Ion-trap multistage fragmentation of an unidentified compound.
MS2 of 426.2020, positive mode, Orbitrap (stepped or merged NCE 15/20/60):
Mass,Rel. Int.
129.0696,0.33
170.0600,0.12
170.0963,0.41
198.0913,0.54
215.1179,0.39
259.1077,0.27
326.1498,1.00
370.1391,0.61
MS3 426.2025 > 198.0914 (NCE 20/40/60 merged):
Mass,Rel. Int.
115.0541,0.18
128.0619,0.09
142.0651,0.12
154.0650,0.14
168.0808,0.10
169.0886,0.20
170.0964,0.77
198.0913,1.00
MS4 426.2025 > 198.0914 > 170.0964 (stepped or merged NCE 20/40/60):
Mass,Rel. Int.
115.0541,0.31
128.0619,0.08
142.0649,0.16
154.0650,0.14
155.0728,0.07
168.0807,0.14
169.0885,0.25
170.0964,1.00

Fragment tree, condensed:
C23H28N3O5+ -(C10H16N2O4)-> C13H12NO+ -(CO)-> C12H12N+
- Fragmented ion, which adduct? [M+H]+
- What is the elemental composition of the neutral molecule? C23H27N3O5
- Give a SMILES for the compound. CC(C)(C)OC(=O)NCCCC#Cc1cccc2c1CN(C1CCC(=O)NC1=O)C2=O
- Name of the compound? tert-Butyl (5-(2-(2,6-dioxopiperidin-3-yl)-1-oxoisoindolin-4-yl)pent-4-yn-1-yl)carbamate
